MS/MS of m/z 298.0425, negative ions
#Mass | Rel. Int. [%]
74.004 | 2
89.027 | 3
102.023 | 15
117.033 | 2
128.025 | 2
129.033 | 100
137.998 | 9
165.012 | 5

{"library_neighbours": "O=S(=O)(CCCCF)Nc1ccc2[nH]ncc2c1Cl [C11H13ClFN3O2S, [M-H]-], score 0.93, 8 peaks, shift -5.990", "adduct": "[M-H]-", "neutral_mass": "299.0495", "formula": "C12H14ClN3O2S", "rdbe": "7", "smiles": "C=CCCCS(=O)(=O)Nc1ccc2[nH]ncc2c1Cl", "instrument": "Bruker timsTOF Pro 2", "collision_energy": "60 eV", "ccs": "165.8"}
